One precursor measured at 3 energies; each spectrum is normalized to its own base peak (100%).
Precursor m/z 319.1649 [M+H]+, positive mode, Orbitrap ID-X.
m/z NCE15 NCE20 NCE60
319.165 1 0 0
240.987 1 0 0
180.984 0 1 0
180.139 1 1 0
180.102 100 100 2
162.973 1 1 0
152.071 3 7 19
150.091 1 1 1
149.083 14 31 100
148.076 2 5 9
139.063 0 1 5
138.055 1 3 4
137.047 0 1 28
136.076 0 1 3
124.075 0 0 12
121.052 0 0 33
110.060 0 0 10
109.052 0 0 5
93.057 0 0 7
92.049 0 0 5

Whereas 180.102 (C10H14NO2+) is the most intense fragment under gentle conditions, 149.083 (C9H11NO+) prevails under harsh ones.
1. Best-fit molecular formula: C17H22N2O4
2. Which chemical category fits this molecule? Phenol ethers / Aminophenyl ethers
3. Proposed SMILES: C(COc1ccc(N)cc1OC)COc1ccc(N)cc1OC
4. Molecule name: 4-[3-(4-amino-2-methoxyphenoxy)propoxy]-3-methoxyaniline
